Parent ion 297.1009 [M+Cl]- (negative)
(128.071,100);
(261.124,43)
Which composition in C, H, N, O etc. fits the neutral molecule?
C14H18N2O3
Key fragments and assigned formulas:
261.124 C14H17N2O3-, 128.071 C6H10NO2-
Elucidated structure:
Cc1cccc(NC(=O)N2CCCC(C(=O)O)C2)c1
MS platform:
Orbitrap ID-X
Which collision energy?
15% (normalized)
